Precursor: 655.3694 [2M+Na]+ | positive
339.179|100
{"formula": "C17H24N4O2", "fragments": "339.179 C17H24N4NaO2+", "instrument": "Bruker timsTOF Pro 2", "collision_energy": "20 eV", "ccs": "247.9"}
